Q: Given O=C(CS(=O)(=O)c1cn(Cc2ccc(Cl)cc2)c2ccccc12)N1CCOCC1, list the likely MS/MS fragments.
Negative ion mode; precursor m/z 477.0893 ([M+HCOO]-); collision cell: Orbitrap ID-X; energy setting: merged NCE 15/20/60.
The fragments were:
High (>30%): m/z 44.998,78.985,218.999,431.084
Mid (5-30%): m/z 63.962,142.065,155.037,318.035,344.014
Low (<5%): m/z 238.042,240.057,316.020
